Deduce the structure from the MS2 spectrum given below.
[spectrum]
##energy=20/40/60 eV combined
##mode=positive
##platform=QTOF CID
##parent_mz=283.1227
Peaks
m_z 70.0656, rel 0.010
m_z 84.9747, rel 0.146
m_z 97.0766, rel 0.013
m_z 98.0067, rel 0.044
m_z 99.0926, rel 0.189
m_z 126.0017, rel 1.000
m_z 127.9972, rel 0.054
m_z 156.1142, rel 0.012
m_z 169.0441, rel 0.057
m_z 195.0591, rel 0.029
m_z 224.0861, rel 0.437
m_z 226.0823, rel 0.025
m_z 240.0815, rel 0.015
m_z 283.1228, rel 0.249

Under [M+H]+, neutral M equals 283.1227 - 1.0073 = 282.1154 Da.
Accurate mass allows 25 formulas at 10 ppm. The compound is C12H18N4O2S (+1.3 ppm, 6 rings plus double bonds).
Peak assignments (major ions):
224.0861 C10H14N3OS+, loss of C2H5NO
169.0441 C7H9N2OS+, loss of C5H10N2O
126.0017 C5H4NOS+, loss of C7H15N3O
99.0926 C5H11N2+, loss of C7H8N2O2S
98.0067 C4H4NS+, loss of C8H15N3O2
Portions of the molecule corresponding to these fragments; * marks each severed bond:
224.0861 *CN1CCN(C(=O)c2csnc2C)CC1
126.0017 *C(=O)c1csnc1C
99.0926 *CN1CCN(*)CC1
98.0067 *c1csnc1C
Confirmed: CNC(=O)CN1CCN(C(=O)c2csnc2C)CC1 (C12H18N4O2S).
